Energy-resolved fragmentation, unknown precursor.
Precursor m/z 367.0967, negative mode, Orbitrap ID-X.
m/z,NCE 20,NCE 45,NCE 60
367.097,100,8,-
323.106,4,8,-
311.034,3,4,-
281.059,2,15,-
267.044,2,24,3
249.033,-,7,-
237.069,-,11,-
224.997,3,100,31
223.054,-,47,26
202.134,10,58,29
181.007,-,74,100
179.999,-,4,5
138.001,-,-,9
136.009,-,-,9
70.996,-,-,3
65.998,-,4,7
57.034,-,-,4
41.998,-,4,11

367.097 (C16H19N2O6S-) rules the low-energy spectrum, and 181.007 (C7H5N2O2S-) rules the high-energy one.
Adduct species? [M-H]-
Formula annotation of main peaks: 281.059 C12H13N2O4S-, 267.044 C11H11N2O4S-, 237.069 C11H13N2O2S-, 224.997 C8H5N2O4S-, 223.054 C10H11N2O2S-, 181.007 C7H5N2O2S-, 41.998 CNO-
Proposed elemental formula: C16H20N2O6S
SMILES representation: Cc1c(C(=O)O)sc2[nH]c(=O)n(C(C)(C)C(=O)OC(C)(C)C)c(=O)c12
